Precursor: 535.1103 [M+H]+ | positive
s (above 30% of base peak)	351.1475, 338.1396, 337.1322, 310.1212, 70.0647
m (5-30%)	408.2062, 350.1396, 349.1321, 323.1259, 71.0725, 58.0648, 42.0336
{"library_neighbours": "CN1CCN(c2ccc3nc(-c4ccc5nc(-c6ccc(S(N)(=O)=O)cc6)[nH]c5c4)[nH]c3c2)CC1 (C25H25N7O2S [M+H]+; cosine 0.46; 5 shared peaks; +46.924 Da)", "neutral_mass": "534.1029", "formula": "C25H23IN6", "fragments": "408.2062 C25H24N6+; 351.1475 C22H17N5+; 338.1396 C21H16N5+; 337.1322 C21H15N5+; 310.1212 C20H14N4+; 71.0725 C4H9N+; 70.0647 C4H8N+; 58.0648 C3H8N+", "smiles": "CN1CCN(c2ccc3nc(-c4ccc5nc(-c6ccccc6I)[nH]c5c4)[nH]c3c2)CC1", "name": "ortho-iodoHoechst 33258", "instrument": "Orbitrap ID-X", "collision_energy": "NCE 60"}
